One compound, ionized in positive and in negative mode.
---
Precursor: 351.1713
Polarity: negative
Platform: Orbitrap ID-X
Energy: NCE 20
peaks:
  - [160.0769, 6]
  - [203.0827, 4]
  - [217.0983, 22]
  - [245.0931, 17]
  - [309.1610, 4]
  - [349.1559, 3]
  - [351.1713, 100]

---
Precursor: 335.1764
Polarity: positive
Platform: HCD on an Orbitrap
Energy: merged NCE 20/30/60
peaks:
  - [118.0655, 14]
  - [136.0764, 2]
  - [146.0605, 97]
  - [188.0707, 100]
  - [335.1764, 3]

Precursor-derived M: 352.1786 from 351.1713 as [M-H]-; 352.1797 from 335.1764 as [M+H-H2O]+.
Formula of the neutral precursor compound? C21H24N2O3
Which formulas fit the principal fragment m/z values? from the [M-H]- precursor, 309.1610 C19H21N2O2-, 245.0931 C13H13N2O3-, 217.0983 C12H13N2O2-, 203.0827 C11H11N2O2-, 160.0769 C10H10NO-
Resolved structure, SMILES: CC(=O)N1CCc2cc(C(=O)NCC(O)c3cc(C)cc(C)c3)ccc21
